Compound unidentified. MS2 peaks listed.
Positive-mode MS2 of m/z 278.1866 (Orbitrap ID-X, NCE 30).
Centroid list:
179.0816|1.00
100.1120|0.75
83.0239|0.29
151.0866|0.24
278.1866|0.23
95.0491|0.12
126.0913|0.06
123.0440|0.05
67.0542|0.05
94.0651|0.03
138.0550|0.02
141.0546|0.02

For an [M+H]+ ion, the uncharged species has mass 278.1866 - 1.0073 = 277.1793 Da.
At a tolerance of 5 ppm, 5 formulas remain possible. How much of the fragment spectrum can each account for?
C15H23N3O2 +1.1 ppm, 99%
C8H23N9S -1.4 ppm, 31%
C12H24FN3O3 -3.1 ppm, 33%
C13H28NO3P -4.9 ppm, 33%
Formula C15H23N3O2 matches the most product ion signal (+1.1 ppm, 6 rings plus double bonds).
Peak-by-peak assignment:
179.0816 C9H11N2O2+, loss of C6H13N
151.0866 C8H11N2O+, loss of C7H13NO
100.1120 C6H14N+, loss of C9H10N2O2
95.0491 C6H7O+, loss of C9H17N3O
83.0239 C3H3N2O+, loss of C12H21NO
Possible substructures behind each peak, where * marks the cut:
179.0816 *C(=O)C1C(c2nc(C)no2)C1(C)C
151.0866 *C1C(c2nc(C)no2)C1(C)C
100.1120 *N1CCCCCC1
95.0491 *C(=O)C1C(*)C1(C)C
Taken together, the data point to n1c(C)noc1C1C(C(=O)N2CCCCCC2)C1(C)C (C15H23N3O2).
